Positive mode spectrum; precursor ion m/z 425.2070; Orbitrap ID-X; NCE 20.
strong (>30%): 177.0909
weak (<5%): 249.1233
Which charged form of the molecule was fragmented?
[M+H]+
Formulas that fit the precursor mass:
C24H28N2O5 (-0.2 ppm), C16H30ClFN6O4 (-0.9 ppm), C17H25F5N6O (-3.0 ppm), C23H31F2O3P (+4.3 ppm); 65 CHNOPSFCl formulas within 5 ppm
Elemental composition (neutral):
C24H28N2O5
Can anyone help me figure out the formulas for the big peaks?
177.0909 C11H13O2+
Putative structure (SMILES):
COCCn1ccc2c(OCC(=O)NC3CCc4cc(OC)c(OC)cc43)cccc21
